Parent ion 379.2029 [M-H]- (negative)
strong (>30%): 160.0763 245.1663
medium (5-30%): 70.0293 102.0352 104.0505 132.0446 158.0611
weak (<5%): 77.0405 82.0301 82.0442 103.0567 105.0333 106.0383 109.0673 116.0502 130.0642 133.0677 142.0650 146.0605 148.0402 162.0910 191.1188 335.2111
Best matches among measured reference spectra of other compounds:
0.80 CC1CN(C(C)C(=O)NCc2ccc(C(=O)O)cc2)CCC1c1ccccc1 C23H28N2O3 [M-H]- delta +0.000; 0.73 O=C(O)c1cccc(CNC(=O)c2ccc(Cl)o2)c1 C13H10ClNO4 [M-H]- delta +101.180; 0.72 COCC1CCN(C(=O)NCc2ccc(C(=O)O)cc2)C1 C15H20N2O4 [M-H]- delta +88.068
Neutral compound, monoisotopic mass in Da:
380.2100
Predicted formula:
C23H28N2O3
Assign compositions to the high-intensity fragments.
245.1663 C15H21N2O-, 160.0763 C10H10NO-, 104.0505 C7H6N-
Number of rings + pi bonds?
11
Structure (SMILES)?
CC(C(=O)NCc1ccc(C(=O)O)cc1)N1CCCC(C)(c2ccccc2)C1
Instrument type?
Bruker timsTOF Pro 2
Which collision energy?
60 eV
Collision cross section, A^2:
196.6
